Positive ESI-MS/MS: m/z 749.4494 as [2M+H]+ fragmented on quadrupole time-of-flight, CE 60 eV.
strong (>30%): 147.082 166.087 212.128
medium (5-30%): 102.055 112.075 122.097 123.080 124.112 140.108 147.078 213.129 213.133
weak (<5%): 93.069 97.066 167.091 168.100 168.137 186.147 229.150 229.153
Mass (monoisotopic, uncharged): 374.2206. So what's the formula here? C21H30N2O4. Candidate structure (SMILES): C1(NC(=O)N2CCC3(CC2)C(O)CC3OCC)COc2c1ccc(C)c2C. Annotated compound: N-(6,7-dimethyl-2,3-dihydro-1-benzofuran-3-yl)-1-ethoxy-3-hydroxy-7-azaspiro[3.5]nonane-7-carboxamide.
